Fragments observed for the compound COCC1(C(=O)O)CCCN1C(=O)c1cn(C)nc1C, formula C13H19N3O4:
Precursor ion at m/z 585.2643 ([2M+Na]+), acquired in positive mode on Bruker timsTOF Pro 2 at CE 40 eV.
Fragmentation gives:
| M/Z | height | label |
| :-: | :-: | :-: |
| 136.074 | 120 | C6H11NNaO+ |
| 163.049 | 35 |  |
| 242.090 | 55 | C11H13N3NaO2+ |
| 260.137 | 24 | C12H19N3NaO2+ |
| 304.127 | 1000 | C13H19N3NaO4+ |
